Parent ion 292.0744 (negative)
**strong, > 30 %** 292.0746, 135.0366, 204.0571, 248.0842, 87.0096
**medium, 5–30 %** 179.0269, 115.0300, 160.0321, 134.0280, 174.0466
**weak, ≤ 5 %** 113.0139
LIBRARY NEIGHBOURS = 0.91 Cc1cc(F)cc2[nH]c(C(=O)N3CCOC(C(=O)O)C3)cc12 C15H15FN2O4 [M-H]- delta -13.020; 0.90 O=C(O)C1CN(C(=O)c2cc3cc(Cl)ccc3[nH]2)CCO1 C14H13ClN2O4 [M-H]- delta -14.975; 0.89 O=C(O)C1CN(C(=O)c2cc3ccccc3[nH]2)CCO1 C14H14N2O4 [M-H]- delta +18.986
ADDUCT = [M-H]-
FORMULA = C13H12FN3O4
FRAGMENTS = 248.0842 C12H11FN3O2-, 160.0321 C8H3FN3-, 135.0366 C7H4FN2-, 115.0300 C7H3N2-, 87.0096 C3H3O3-
SMILES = O=C(O)C1CN(C(=O)c2cc(F)cc3[nH]cnc23)CCO1
INSTRUMENT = Bruker timsTOF Pro 2
COLLISION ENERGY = stepped 20/40/60 eV
CCS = 159.6
